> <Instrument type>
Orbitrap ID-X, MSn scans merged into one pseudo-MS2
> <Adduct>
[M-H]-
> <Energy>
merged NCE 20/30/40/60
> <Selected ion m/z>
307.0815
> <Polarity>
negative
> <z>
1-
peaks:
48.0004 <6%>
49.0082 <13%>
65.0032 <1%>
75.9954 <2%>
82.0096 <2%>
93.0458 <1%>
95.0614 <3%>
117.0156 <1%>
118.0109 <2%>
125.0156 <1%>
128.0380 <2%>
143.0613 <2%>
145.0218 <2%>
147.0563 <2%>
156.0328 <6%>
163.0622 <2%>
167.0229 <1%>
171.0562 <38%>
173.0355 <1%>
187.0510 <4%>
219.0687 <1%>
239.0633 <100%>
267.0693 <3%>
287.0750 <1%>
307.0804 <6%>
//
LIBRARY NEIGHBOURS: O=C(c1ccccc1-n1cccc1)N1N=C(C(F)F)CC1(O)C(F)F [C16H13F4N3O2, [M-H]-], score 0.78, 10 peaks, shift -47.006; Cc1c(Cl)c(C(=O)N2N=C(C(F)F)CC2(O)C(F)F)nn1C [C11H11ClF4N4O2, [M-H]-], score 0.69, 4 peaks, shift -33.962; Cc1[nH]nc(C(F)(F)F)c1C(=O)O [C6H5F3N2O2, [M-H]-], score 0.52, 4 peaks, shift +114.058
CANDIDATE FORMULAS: C10H17ClN4O5 (+0.1 ppm), C11H21ClN4S2 (-2.7 ppm), C11H12F4N4O2 (-2.8 ppm), C12H16F3N2O2P (-4.5 ppm); 25 CHNOPSFCl formulas within 5 ppm
FORMULA: C11H12F4N4O2
SMILES: n1c(C(=O)N2N=C(C(F)F)CC2(O)C(F)F)cc(C)n1C
